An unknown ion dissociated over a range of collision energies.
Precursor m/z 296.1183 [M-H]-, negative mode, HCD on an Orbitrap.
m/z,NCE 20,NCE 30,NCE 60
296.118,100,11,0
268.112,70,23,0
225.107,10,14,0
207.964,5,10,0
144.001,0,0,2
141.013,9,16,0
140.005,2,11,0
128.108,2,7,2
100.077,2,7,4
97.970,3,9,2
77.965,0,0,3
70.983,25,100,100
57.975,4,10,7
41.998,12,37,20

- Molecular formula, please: C12H19N5O2S
- SMILES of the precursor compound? CC(C)(C)C(=O)N1CCN(C(=O)Nc2cnns2)CC1
- Name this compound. 4-(2,2-dimethylpropanoyl)-N-(1,2,3-thiadiazol-5-yl)piperazine-1-carboxamide
